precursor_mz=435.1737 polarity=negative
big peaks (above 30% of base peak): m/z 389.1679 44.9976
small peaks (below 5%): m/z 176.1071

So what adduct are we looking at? [M+HCOO]-. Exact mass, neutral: 390.1755. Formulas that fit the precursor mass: C21H24F2N2O3 (0.0 ppm), C23H28ClFO2 (-1.8 ppm), C19H29F2O4P (-4.2 ppm), C10H28Cl2N10O2 (-4.8 ppm); 51 CHNOPSFCl formulas within 5 ppm. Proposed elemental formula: C21H24F2N2O3. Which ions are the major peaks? 389.1679 C21H23F2N2O3-. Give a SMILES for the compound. c1cc(O)ccc1C1CCN(C(=O)NC(C)c2cccc(OC(F)F)c2)CC1. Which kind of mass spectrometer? Orbitrap ID-X. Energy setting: 20% (normalized).
